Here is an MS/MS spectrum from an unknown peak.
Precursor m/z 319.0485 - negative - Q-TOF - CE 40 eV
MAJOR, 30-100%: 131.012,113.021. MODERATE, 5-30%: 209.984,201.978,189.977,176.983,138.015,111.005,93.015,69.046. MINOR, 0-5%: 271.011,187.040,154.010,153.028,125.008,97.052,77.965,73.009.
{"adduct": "[M-H]-", "fragments": "176.983 C6H3F2O2S-; 131.012 C6H2F3-; 113.021 C6H3F2-; 111.005 C6HF2-; 93.015 C6H2F-", "formula": "C11H11F3N4O2S", "rdbe": "7", "smiles": "CCn1cnnc1CNS(=O)(=O)c1ccc(F)c(F)c1F", "name": "N-[(4-ethyl-4H-1,2,4-triazol-3-yl)methyl]-2,3,4-trifluorobenzene-1-sulfonamide"}
